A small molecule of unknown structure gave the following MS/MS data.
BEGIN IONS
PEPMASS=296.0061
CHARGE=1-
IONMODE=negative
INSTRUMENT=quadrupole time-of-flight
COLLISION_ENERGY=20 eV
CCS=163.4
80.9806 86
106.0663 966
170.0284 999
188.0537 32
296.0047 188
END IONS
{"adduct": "[M-H]-", "formula": "C12H11NO4S2", "smiles": "Cc1cccc(NS(=O)(=O)c2cc(C(=O)O)cs2)c1"}
